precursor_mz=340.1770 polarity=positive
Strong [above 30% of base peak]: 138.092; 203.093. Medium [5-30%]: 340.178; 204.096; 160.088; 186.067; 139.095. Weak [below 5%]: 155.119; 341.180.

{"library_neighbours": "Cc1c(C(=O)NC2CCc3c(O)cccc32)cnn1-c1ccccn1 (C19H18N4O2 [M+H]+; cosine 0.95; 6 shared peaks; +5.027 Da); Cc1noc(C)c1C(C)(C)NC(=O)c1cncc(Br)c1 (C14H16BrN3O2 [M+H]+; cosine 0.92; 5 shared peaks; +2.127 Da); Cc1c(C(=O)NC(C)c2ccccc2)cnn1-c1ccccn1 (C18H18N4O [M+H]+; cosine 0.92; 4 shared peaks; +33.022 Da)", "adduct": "[M+H]+", "formula": "C18H21N5O2", "fragments": "203.093 C10H11N4O+, 186.067 C10H8N3O+, 160.088 C9H10N3+, 155.119 C8H15N2O+, 138.092 C8H12NO+", "name": "rac-1-[(3aR,7aS)-2-oxo-octahydro-1H-indol-3a-yl]-3-(1-phenyl-1H-pyrazol-4-yl)urea", "smiles": "O=C1CC2(NC(=O)Nc3cnn(-c4ccccc4)c3)CCCCC2N1", "instrument": "Bruker timsTOF Pro 2", "collision_energy": "20 eV", "ccs": "187.3"}
